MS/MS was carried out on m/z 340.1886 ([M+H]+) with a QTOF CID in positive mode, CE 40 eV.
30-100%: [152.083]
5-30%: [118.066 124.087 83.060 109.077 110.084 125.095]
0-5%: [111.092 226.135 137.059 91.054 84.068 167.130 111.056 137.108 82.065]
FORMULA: C17H21N7O
SMILES: Cc1ccc(-c2nnn(C(C)C(=O)Nc3c(C)nn(C)c3C)n2)cc1
